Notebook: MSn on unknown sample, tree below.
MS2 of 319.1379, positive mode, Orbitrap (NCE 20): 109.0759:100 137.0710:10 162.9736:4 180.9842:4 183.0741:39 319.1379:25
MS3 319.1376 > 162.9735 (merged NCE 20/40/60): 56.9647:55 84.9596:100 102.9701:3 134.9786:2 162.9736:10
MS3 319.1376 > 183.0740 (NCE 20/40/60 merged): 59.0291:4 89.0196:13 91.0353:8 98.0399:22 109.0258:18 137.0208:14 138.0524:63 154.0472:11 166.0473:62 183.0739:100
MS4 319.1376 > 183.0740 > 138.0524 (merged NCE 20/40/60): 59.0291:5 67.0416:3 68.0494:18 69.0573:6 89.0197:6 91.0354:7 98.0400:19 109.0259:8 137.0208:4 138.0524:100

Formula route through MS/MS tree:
C13H18F3N4O2+ -(C7H8N2O)-> C6H10F3N2O+ -(CH3NO)-> C5H7F3N+
ADDUCT	[M+H]+
FORMULA	C13H17F3N4O2
SMILES	CC(C(=O)N1CC(C(N)=O)C(C(F)(F)F)C1)c1cnn(C)c1
